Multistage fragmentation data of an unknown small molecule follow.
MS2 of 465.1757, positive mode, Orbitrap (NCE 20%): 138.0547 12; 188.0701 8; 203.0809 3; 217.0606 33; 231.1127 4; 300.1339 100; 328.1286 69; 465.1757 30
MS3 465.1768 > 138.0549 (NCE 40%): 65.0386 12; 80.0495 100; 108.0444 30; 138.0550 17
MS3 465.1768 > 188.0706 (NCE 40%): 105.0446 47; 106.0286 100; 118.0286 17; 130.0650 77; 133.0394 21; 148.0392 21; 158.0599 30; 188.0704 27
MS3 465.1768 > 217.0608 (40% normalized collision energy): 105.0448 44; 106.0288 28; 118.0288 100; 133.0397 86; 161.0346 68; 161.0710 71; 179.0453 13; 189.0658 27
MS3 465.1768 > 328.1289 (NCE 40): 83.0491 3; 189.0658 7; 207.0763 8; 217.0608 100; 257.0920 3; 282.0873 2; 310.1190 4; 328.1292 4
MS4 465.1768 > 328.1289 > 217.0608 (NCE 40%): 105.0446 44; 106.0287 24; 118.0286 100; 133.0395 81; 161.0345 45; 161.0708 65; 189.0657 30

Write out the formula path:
C24H25N4O6+ -(C17H17N3O4)-> C7H8NO2+
C24H25N4O6+ -(C13H15N3O4)-> C11H10NO2+
C24H25N4O6+ -(C13H16N2O3)-> C11H9N2O3+
C24H25N4O6+ -(C7H7NO2)-> C17H18N3O4+ -(C6H9NO)-> C11H9N2O3+
Identify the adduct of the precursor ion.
[M+H]+
Empirical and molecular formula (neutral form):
C24H24N4O6
SMILES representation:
CCn1c(=O)[nH]c2cc(C(=O)N3CCC(C(=O)Nc4ccc5c(c4)OCO5)CC3)ccc2c1=O
